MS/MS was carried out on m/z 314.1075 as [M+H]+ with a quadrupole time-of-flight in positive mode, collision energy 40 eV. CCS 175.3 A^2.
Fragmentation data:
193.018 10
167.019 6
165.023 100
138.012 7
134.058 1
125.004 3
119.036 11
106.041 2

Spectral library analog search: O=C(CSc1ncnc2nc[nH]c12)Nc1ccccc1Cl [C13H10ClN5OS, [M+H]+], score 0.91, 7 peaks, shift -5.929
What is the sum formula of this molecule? C15H15N5OS
The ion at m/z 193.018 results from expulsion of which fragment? C8H11N
Structure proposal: c1(CC)cccc(NC(=O)CSc2ncnc3nc[nH]c23)c1
